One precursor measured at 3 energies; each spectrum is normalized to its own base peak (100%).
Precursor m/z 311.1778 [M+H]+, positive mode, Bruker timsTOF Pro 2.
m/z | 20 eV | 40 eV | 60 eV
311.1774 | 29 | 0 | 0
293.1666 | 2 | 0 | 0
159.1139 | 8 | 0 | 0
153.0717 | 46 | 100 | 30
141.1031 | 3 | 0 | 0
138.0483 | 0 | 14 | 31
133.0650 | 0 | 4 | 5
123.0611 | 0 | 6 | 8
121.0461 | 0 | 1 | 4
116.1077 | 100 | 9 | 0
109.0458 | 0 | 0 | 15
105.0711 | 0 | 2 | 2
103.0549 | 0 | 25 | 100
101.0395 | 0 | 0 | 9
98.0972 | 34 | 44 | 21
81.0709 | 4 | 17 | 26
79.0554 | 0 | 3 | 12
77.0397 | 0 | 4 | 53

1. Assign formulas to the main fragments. 153.0717 C9H10FO+; 138.0483 C8H7FO+; 116.1077 C6H14NO+; 109.0458 C7H6F+; 98.0972 C6H12N+; 81.0709 C6H9+
2. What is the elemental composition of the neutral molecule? C16H23FN2O3
3. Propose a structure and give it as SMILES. COc1cccc(F)c1C(C)NC(=O)NC1CCCCC1O
